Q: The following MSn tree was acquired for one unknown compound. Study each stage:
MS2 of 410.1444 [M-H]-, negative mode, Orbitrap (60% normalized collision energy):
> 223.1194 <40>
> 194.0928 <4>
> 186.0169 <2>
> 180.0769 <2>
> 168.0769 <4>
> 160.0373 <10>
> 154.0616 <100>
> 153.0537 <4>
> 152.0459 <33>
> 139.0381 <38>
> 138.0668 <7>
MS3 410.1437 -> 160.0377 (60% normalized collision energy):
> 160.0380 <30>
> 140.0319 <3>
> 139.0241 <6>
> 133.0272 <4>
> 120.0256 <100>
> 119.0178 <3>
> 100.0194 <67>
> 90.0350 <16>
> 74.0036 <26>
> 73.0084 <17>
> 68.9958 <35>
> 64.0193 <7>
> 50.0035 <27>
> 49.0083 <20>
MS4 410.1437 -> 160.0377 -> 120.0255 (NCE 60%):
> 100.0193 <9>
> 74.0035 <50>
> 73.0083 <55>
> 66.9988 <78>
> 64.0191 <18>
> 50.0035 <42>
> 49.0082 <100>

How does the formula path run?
C18H19F3N5O3- -(C11H14N4O3)-> C7H5F3N- -(F2H2)-> C7H3FN-
1. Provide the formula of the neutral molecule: C18H20F3N5O3
2. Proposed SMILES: COc1cc(N2CCN(C(=O)Nc3cccc(C(F)(F)F)c3)CC2)nc(OC)n1
